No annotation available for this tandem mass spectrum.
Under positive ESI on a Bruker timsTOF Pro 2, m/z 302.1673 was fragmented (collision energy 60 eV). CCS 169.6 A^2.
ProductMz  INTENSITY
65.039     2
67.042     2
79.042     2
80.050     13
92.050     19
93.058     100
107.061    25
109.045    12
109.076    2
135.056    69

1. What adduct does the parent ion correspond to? [M+H]+
2. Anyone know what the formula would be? C17H20FN3O
3. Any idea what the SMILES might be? CC(C)(CNC(=O)NCc1cccnc1)c1ccccc1F
